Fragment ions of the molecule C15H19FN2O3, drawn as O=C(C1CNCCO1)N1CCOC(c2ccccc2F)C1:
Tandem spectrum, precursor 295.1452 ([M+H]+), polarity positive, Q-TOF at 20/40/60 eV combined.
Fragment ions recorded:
{(86.060, 41), (109.046, 4), (138.072, 3), (164.088, 6), (182.098, 30), (194.098, 9), (277.135, 3), (295.146, 100)}
